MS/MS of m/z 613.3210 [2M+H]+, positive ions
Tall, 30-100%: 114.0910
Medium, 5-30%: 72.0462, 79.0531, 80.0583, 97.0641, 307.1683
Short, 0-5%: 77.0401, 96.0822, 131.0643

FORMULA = C14H21F3N2O2
PRECURSOR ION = C28H43F6N4O4+
FRAGMENTS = 114.0910 C6H12NO+, 97.0641 C6H9O+, 96.0822 C6H10N+, 79.0531 C6H7+, 72.0462 C3H6NO+
SMILES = O=C(NC1CCCC(C(F)(F)F)C1)NC1CC2CCC1O2
INSTRUMENT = Bruker timsTOF Pro 2
COLLISION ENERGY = 60 eV
CCS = 245.6
